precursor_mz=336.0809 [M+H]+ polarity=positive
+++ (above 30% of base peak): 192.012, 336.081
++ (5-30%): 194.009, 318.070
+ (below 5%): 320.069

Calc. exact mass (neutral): 335.0728. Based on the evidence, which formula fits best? C18H13N3O2S. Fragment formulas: 318.070 C18H12N3OS+, 192.012 C9H6NO2S+. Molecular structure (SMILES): O=C1CSc2ccc(C(=O)Nc3cccc4cccnc34)cc2N1. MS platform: Bruker timsTOF Pro 2. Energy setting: 20 eV. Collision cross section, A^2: 180.6.
